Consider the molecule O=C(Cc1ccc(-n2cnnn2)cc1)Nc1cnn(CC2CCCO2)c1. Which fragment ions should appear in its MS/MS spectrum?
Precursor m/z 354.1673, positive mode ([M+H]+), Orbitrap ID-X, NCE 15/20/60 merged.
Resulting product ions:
- +++ (over 30%): 43.018 [C2H3O+] 85.065 [C5H9O+] 131.060 [C8H7N2+] 326.161
- ++ (5 to 30%): 55.054 [C4H7+] 57.070 [C4H9+] 67.054 [C5H7+] 84.055 [C3H6N3+] 242.104 354.167 [C17H20N7O2+]
- + (up to 5%): 41.038 [C3H5+] 57.044 65.038 [C5H5+] 168.113 [C8H14N3O+] 254.104
